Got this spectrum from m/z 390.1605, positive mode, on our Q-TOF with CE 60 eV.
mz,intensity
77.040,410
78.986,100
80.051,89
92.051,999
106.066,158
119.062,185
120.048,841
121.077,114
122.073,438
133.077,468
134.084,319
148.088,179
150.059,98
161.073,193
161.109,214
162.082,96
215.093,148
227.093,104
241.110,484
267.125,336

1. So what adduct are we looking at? [M+H]+
2. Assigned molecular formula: C18H23N5O3S
3. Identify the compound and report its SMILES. CS(=O)(=O)CCN1CCN(c2ccc(C(=O)Nc3ccccc3)nn2)CC1
4. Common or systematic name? 6-[4-(2-methanesulfonylethyl)piperazin-1-yl]-N-phenylpyridazine-3-carboxamide
